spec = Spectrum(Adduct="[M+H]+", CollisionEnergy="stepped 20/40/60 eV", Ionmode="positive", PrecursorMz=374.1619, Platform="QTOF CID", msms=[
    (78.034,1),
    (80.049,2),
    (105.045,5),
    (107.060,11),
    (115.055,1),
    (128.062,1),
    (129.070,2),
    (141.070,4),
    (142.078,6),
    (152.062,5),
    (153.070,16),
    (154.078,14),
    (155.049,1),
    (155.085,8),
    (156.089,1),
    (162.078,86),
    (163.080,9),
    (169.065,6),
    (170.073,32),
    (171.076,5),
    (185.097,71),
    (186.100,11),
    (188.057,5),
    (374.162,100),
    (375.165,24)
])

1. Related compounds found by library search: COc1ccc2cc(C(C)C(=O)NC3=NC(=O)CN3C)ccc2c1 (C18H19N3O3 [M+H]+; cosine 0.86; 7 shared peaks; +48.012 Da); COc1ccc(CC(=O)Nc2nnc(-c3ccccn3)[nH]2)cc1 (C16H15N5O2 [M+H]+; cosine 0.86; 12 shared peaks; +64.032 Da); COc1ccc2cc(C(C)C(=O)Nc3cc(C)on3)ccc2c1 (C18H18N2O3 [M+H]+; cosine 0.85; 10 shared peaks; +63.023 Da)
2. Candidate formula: C21H19N5O2
3. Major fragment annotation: 188.057 C8H6N5O+; 185.097 C13H13O+; 169.065 C12H9O+; 162.078 C7H8N5+; 155.085 C12H11+; 154.078 C12H10+; 153.070 C12H9+; 142.078 C11H10+
4. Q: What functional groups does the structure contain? amide, methoxy, benzene ring, pyridine
5. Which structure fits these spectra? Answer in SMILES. c1cc(OC)cc2ccc(C(C)C(=O)Nc3nnc(-c4ccccn4)[nH]3)cc12
